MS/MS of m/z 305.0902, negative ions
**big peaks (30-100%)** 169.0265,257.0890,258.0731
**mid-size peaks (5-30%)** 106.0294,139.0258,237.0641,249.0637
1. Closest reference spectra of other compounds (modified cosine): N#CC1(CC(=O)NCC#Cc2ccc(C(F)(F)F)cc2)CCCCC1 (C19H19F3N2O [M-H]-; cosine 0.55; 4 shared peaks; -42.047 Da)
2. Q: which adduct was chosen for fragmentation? [M-H]-
3. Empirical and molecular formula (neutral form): C16H13F3N2O
4. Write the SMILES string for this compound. C(#CCNC(=O)CC1(C#N)CC1)c1ccc(C(F)(F)F)cc1
5. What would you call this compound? 2-(1-cyanocyclopropyl)-N-{3-[4-(trifluoromethyl)phenyl]prop-2-yn-1-yl}acetamide
6. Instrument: Orbitrap ID-X
7. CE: NCE 30%
